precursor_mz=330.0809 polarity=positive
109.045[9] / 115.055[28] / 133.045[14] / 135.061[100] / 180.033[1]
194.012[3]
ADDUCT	[M+H]+
CANDIDATE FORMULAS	C17H13ClFN3O (+1.5 ppm), C10H16FNO10 (-6.7 ppm), C10H18ClFN3O4P (+8.7 ppm); 71 CHNOPSFCl formulas within 10 ppm
FORMULA	C17H13ClFN3O
PRECURSOR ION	C17H14ClFN3O+
FRAGMENTS	135.061 C9H8F+, 133.045 C9H6F+, 109.045 C7H6F+
RDBE	12
NAME	N-(4-chloro-1H-1,3-benzodiazol-2-yl)-1-(2-fluorophenyl)cyclopropane-1-carboxamide
SMILES	O=C(Nc1nc2c(Cl)cccc2[nH]1)C1(c2ccccc2F)CC1
INSTRUMENT	Bruker timsTOF Pro 2
COLLISION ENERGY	40 eV
CCS	175.8
